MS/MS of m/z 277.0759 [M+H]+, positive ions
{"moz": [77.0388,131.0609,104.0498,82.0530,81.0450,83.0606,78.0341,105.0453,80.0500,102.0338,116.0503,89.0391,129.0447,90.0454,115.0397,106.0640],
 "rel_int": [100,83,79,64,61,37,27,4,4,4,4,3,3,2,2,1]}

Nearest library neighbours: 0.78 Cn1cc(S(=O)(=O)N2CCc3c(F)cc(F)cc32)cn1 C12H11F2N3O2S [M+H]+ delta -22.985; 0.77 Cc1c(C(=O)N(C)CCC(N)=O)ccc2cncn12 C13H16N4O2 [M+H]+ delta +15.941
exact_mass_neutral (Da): 276.0681
Formula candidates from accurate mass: C12H12N4O2S (+1.9 ppm), C9H13FN4O3S (-2.2 ppm), C9H11ClF2N6 (-5.6 ppm), C11H16O6S (+6.8 ppm), C14H10F2N2O2 (-8.7 ppm); 43 CHNOPSFCl formulas within 10 ppm
Provide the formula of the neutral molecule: C12H12N4O2S
Interpreted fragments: 131.0609 C8H7N2+; 104.0498 C7H6N+; 82.0530 C4H6N2+; 81.0450 C4H5N2+; 77.0388 C6H5+
Annotation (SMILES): Cc1cccc(NS(=O)(=O)c2cnn(C)c2)c1C#N
MS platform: Bruker timsTOF Pro 2
Collision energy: 60 eV
CCS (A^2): 160.2
